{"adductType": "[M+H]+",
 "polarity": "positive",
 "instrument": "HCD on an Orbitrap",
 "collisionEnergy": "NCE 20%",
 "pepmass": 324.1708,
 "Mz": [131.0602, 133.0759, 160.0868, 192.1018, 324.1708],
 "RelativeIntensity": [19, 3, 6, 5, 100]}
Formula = C19H21N3O2
Rdbe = 11
Smiles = COc1cc2c(cc1OC)CN(Cc1cn3ccccc3n1)CC2
